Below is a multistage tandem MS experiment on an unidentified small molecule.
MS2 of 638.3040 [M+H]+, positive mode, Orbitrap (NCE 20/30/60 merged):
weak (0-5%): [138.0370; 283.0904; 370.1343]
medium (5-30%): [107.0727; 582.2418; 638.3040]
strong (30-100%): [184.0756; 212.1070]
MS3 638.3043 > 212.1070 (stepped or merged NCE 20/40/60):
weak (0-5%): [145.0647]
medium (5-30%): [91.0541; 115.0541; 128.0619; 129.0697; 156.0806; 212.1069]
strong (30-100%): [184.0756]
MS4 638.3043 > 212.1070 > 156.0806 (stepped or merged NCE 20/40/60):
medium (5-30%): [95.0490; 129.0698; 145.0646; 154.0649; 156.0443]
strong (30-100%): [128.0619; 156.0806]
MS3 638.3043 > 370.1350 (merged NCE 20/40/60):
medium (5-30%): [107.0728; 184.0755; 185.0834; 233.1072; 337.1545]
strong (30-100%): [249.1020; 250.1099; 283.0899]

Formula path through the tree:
C38H44N3O4S+ -(C24H30N2O3S)-> C14H14NO+ -(C3H4O)-> C11H10N+
Question: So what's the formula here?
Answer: C38H43N3O4S
Question: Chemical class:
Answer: Phenylpyridines
Question: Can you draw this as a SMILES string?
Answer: CCOc1ccc(-c2ccc(Cn3c(CC(C)(C)C(=O)O)c(SC(C)(C)C)c4cc(OCc5ccc(C)cn5)ccc43)cc2)cn1
Question: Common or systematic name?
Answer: Fiboflapon
